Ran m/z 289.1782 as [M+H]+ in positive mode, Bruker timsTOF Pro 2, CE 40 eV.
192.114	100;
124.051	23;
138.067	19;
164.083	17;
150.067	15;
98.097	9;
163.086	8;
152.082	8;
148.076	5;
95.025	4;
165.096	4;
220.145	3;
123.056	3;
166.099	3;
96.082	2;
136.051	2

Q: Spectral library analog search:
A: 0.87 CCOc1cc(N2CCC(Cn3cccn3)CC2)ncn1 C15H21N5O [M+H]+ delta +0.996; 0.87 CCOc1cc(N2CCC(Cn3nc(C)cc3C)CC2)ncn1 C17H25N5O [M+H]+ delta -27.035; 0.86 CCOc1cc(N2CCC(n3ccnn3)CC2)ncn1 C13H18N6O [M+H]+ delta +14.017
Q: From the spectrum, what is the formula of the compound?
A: C14H20N6O
Q: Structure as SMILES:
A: C1(Cn2ccnn2)CCN(c2cc(OCC)ncn2)CC1
